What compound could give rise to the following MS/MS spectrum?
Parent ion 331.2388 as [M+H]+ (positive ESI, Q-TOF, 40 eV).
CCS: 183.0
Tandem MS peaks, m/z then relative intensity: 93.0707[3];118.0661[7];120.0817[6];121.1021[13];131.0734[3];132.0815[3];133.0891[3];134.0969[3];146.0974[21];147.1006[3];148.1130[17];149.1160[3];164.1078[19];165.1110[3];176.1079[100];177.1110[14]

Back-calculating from [M+H]+, 331.2388 - 1.0073 yields a neutral mass of 330.2315 Da.
The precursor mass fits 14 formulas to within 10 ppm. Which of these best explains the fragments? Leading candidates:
C20H30N2O2 +2.4 ppm, 90%
C15H31ClN6 +5.0 ppm, 61%
C13H27FN8O +7.1 ppm, 33%
C15H28F2N6 -8.6 ppm, 22%
Formula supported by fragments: C20H30N2O2, +2.4 ppm, RDBE 7.
Diagnostic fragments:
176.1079 C11H14NO+, loss of C9H17NO
164.1078 C10H14NO+, loss of C10H17NO
148.1130 C10H14N+, loss of C10H17NO2
146.0974 C10H12N+, loss of C10H19NO2
133.0891 C9H11N+, loss of C11H20NO2
131.0734 C9H9N+, loss of C11H22NO2
121.1021 C9H13+, loss of C11H18N2O2
120.0817 C8H10N+, loss of C12H21NO2
118.0661 C8H8N+, loss of C12H23NO2
Substructures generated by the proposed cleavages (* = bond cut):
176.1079 *Cc1ccccc1N1CCOCC1
164.1078 *c1ccccc1N1CCOCC1
Everything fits O=C(CCC1CCCCC1)NCc1ccccc1N1CCOCC1, a C20H30N2O2 molecule.
